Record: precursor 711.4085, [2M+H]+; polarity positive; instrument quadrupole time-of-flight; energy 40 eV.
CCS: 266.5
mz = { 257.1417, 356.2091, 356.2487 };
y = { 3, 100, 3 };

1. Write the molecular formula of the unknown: C19H25N5O2
2. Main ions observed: 356.2091 C19H26N5O2+
